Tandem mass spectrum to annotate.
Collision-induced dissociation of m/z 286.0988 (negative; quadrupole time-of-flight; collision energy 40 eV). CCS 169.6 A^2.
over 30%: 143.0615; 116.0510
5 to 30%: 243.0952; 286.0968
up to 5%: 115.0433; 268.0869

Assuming [M-H]-, what neutral mass results? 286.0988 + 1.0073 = 287.1061 Da.
Candidates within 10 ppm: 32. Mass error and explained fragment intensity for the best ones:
C18H13N3O +0.7 ppm, 100%
C7H18FN5O4S -1.0 ppm, 100%
C8H11F2N9O +2.1 ppm, 100%
C10H17N5O3S +3.0 ppm, 100%
C15H14FN3O2 -3.2 ppm, 100%
Candidate C18H13N3O preferred (+0.7 ppm, RDBE 14); candidates such as C8H11F2N9O achieve the same coverage only with more heteroatom kinds.
MS2 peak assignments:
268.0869 C18H10N3-, loss of water (H2O)
143.0615 C9H7N2-, loss of C9H5NO
116.0510 C8H6N-, loss of C10H6N2O
115.0433 C8H5N-, loss of C10H7N2O
Assign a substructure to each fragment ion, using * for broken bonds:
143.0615 *Nc1ccc2ncccc2c1
116.0510 *c1cccc2[nH]ccc12
115.0433 *c1cccc2[nH]ccc12
The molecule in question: N-(quinolin-6-yl)-1H-indole-4-carboxamide (C18H13N3O), SMILES O=C(Nc1ccc2ncccc2c1)c1cccc2[nH]ccc12.
